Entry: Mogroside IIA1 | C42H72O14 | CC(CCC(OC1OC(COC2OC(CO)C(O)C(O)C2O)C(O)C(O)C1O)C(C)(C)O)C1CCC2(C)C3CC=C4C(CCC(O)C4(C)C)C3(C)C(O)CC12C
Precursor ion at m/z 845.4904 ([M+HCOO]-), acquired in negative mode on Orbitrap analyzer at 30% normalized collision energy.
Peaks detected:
59.0132 | 134
71.0132 | 257
89.0238 | 296
101.0237 | 391
113.0237 | 178
119.0342 | 190
161.0446 | 505
179.0552 | 429
221.0655 | 133
263.0761 | 137
285.0758 | 1000
323.0973 | 144
